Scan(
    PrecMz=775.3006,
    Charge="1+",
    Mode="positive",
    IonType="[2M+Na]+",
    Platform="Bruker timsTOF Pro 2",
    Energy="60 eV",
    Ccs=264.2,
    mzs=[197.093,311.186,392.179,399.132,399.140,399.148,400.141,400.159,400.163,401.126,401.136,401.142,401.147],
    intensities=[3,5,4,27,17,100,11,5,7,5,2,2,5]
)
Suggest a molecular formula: C18H24N4O3S.
